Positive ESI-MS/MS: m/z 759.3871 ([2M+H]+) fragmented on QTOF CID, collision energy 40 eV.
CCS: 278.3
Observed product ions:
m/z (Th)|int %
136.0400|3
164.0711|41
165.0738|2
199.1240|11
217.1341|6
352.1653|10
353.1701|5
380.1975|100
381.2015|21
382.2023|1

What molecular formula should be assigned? C22H25N3O3. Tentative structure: CCOc1nc(C)ccc1C(=O)N1CCC(C2C(=O)Nc3ccccc32)CC1.
